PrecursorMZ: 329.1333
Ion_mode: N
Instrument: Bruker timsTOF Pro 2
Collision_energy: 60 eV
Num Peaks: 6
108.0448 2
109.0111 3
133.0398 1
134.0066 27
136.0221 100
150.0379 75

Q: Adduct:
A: [M-H]-
Q: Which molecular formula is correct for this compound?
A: C18H22N2O2S
Q: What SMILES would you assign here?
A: Cc1ccc(C(=O)NC(C)c2ccc(SC(C)C)cc2)c(=O)[nH]1
